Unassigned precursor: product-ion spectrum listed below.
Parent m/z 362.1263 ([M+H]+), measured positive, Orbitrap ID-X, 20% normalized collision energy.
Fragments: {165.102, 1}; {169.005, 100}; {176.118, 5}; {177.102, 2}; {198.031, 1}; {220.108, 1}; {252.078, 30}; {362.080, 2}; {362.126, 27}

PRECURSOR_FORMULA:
C18H21ClN3O3+
Product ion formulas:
252.078 C13H15ClNO2+; 176.118 C10H14N3+; 169.005 C8H6ClO2+
What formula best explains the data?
C18H20ClN3O3
Degree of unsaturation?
10
Functional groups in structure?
amide; methoxy; benzene ring; pyrrolidine; aryl chloride
Structure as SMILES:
COc1ccc(Cl)cc1C(=O)N1CCC(COc2ccc(C)nn2)C1
